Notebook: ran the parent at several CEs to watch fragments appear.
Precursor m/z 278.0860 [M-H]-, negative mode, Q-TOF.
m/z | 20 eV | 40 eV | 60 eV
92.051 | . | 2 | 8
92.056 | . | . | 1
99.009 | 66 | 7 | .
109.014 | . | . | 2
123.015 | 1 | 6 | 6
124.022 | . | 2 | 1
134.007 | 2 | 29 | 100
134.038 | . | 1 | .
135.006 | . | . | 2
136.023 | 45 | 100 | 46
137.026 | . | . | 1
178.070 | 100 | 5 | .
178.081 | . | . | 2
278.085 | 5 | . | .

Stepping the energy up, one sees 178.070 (C10H12NS-) lose its lead to 134.007 (C7H4NS-).
FRAGMENTS: 178.070 C10H12NS-, 136.023 C7H6NS-, 134.007 C7H4NS-, 99.009 C4H3O3-
FORMULA: C14H17NO3S
SMILES: CC1CCN(C(=O)CCC(=O)O)c2ccccc2S1
NAME: 4-(2-methyl-2,3,4,5-tetrahydro-1,5-benzothiazepin-5-yl)-4-oxobutanoic acid
